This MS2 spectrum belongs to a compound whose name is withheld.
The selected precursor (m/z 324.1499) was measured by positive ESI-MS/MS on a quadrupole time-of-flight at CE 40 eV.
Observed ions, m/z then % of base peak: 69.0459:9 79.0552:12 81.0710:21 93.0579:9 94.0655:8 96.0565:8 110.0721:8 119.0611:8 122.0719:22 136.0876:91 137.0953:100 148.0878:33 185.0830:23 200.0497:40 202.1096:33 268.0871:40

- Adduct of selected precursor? [M+H]+
- Elemental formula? C14H21N5O2S
- Output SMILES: Cc1c(C2CC2)n[nH]c1NS(=O)(=O)c1cnn(C(C)(C)C)c1
